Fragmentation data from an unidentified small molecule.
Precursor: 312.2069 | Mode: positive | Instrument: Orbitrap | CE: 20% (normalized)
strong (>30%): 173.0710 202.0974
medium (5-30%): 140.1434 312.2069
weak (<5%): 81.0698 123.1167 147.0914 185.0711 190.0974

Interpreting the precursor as [M+H]+ gives M = 312.2069 - 1.0073, i.e. 311.1996 Da.
Considering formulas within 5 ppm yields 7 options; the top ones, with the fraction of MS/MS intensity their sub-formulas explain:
C19H25N3O -0.4 ppm, 100%
C9H23F2N9O +0.8 ppm, 77%
C11H27ClFN7 -1.4 ppm, 93%
Looks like C19H25N3O is the answer: fragments fit, -0.4 ppm, RDBE 9.
Top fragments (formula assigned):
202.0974 C11H12N3O+, loss of C8H14
173.0710 C10H9N2O+, loss of C9H17N
140.1434 C9H18N+, loss of C10H8N2O
123.1167 C9H15+, loss of C10H11N3O
81.0698 C6H9+, loss of C13H17N3O
Likely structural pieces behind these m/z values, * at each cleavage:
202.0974 *CN(*)C(=O)Nc1ccc2ccn(C)c2c1
173.0710 *C(=O)Nc1ccc2ccn(C)c2c1
140.1434 *N1CC2CCCCCCC21
123.1167 *CC1CCCCCCC1*
Pretty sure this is Cn1ccc2ccc(NC(=O)N3CC4CCCCCCC43)cc21 - formula checks out as C19H25N3O.
